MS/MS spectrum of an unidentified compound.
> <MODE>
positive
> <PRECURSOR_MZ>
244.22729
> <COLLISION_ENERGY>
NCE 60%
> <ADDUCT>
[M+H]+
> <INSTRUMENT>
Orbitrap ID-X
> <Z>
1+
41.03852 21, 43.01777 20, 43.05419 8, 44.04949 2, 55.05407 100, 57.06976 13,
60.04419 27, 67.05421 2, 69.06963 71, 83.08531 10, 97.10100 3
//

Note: [M+H]+ assumed; M = 244.22729 - 1.0073 = 243.2200 Da.
Unambiguously C14H29NO2: the only formula within 5 ppm (+0.8 ppm, RDBE 1).
Explaining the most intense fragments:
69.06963 C5H9+, loss of C9H21NO2
60.04419 C2H6NO+, loss of C12H24O
55.05407 C4H7+, loss of C10H23NO2
43.01777 C2H3O+, loss of C12H27NO
41.03852 C3H5+, loss of C11H25NO2
Structure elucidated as C(CCCCCNC(C)=O)CCCC(C)(C)O; its formula is C14H29NO2.
